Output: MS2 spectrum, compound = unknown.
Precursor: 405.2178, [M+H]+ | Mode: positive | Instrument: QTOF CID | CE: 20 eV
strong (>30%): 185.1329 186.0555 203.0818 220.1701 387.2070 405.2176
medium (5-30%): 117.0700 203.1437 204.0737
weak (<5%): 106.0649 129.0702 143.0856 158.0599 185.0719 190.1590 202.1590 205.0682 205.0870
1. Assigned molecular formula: C25H28N2O3
2. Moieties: amide; alcohol; benzene ring; pyridine
3. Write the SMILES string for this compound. O=C(Cc1cc2ccccc2[nH]c1=O)NC(c1ccccc1)C1(CO)CCCCC1
4. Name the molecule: N-{[1-(hydroxymethyl)cyclohexyl](phenyl)methyl}-2-(2-oxo-1,2-dihydroquinolin-3-yl)acetamide
